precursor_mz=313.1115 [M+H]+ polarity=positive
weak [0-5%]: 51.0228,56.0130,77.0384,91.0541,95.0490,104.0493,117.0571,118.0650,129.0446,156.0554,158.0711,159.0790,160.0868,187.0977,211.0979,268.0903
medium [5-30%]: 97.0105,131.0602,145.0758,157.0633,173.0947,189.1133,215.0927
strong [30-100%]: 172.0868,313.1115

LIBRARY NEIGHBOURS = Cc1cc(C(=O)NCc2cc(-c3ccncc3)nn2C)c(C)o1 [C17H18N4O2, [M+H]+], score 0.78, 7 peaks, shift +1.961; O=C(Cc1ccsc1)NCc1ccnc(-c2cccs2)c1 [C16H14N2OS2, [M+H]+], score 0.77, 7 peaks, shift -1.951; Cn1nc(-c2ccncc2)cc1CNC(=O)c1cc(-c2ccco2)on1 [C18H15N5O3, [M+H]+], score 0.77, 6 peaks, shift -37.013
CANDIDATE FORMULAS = C16H16N4OS (-0.8 ppm), C10H19Cl2FN6 (+3.2 ppm), C18H17ClN2O (+4.1 ppm); 25 CHNOPSFCl formulas within 5 ppm
FORMULA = C16H16N4OS
FRAGMENTS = 215.0927 C11H11N4O+; 189.1133 C10H13N4+; 173.0947 C10H11N3+; 172.0868 C10H10N3+; 97.0105 C5H5S+
SMILES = n1cc(CNC(=O)Cc2ccsc2)cc(-c2cnn(C)c2)c1
INSTRUMENT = Orbitrap ID-X, MSn scans merged into one pseudo-MS2
COLLISION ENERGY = NCE 20/40/45/60 merged
